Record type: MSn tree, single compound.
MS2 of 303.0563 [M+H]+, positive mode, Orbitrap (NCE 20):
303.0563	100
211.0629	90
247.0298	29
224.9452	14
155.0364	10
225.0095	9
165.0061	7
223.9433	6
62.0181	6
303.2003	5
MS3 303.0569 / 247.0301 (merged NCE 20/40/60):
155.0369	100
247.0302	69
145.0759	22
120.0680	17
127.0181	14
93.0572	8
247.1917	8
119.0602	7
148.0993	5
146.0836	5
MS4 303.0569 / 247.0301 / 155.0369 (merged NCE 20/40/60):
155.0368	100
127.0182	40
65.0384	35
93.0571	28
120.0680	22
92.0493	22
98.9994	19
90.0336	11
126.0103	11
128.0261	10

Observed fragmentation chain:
C12H16ClN2O3S+, minus C3H4O gives C9H12ClN2O2S+, minus C2H4O2S gives C7H8ClN2+
FORMULA	C12H15ClN2O3S
SMILES	CCC(=O)Nc1ccc(Cl)c(N2CCCS2(=O)=O)c1
